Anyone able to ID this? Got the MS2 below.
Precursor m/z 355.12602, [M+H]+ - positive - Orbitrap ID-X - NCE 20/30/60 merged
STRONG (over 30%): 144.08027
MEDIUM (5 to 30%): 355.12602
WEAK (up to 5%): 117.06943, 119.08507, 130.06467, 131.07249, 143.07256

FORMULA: C17H17F3N2O3
SMILES: Cc1cc2ccccc2n1CC(=O)N1CCC(C(=O)O)(C(F)(F)F)C1
NAME: 1-[2-(2-methyl-1H-indol-1-yl)acetyl]-3-(trifluoromethyl)pyrrolidine-3-carboxylic acid
